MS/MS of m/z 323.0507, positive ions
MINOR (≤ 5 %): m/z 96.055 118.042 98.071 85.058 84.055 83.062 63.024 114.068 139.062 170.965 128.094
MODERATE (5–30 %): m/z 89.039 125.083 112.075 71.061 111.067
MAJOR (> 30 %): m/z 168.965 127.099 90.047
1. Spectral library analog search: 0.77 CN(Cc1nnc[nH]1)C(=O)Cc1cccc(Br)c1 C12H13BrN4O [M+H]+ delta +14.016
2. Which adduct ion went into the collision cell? [M+H]+
3. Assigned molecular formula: C13H15BrN4O
4. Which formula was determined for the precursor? C13H16BrN4O+
5. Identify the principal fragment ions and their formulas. 168.965 C7H6Br+; 127.099 C5H11N4+; 125.083 C5H9N4+; 111.067 C4H7N4+; 98.071 C4H8N3+; 96.055 C4H6N3+; 90.047 C7H6+; 89.039 C7H5+
6. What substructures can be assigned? amide; benzene ring; aryl bromide
7. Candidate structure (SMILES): Cc1nnc(N(C)C(=O)Cc2ccc(Br)cc2)n1C
8. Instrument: Bruker timsTOF Pro 2
9. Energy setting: 60 eV
10. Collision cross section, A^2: 169.5
